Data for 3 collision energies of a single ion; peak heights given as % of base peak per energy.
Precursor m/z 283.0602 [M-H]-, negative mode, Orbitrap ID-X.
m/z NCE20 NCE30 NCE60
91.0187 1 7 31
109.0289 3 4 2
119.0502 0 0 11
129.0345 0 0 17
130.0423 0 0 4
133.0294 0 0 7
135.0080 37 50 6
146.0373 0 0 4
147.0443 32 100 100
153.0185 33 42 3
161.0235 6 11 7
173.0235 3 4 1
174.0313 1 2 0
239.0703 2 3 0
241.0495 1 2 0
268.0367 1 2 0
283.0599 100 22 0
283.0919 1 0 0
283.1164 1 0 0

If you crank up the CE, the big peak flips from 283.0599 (C16H11O5-) to 147.0443 (C9H7O2-).
{"fragments": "161.0235 C9H5O3-, 147.0443 C9H7O2-, 135.0080 C7H3O3-, 129.0345 C9H5O-, 119.0502 C8H7O-, 91.0187 C6H3O-", "formula": "C16H12O5", "class": "Phenylpropanoids and polyketides / Homoisoflavonoids", "smiles": "c1cc(C=C2COc3cc(O)ccc3C2=O)cc(O)c1O", "name": "Sappanone a"}
